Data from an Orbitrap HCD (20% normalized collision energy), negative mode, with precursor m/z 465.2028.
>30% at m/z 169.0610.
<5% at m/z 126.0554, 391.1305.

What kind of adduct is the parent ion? [M-H]-
Formulas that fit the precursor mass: C26H30N2O6 (-0.7 ppm), C19H32F6N2O2S (+2.6 ppm), C17H35ClF3N4O3P (+2.9 ppm), C12H36ClN10O3PS (-3.8 ppm); 103 CHNOPSFCl formulas within 5 ppm
Formula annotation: C26H30N2O6
Functional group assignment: carboxylic acid; carbamate; benzene ring; piperidine
Enter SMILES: CC(C)(C)OC(=O)NC1(C(=O)O)CCN(C(=O)OCC2c3ccccc3-c3ccccc32)CC1
